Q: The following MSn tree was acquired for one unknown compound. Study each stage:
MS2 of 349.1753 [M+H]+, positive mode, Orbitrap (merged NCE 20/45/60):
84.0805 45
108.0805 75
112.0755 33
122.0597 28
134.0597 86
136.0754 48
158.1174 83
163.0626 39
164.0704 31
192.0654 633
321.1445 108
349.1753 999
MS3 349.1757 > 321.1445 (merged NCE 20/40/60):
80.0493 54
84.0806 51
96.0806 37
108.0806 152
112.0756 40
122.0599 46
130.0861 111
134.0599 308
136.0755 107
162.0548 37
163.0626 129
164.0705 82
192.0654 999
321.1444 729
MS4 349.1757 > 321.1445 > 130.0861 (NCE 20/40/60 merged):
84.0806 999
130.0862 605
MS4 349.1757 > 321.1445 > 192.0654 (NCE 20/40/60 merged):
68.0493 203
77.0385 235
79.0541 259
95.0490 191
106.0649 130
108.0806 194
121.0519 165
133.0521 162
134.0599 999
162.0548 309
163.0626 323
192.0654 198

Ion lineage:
C18H25N2O5+ -(C2H4)-> C16H21N2O5+ -(C10H9NO3)-> C6H12NO2+
C18H25N2O5+ -(C2H4)-> C16H21N2O5+ -(C6H11NO2)-> C10H10NO3+
Question: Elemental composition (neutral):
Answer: C18H24N2O5
Question: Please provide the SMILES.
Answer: CCOC(=O)C1CCCN(C(=O)c2c(OC)cc(=O)n3c2CCC3)C1
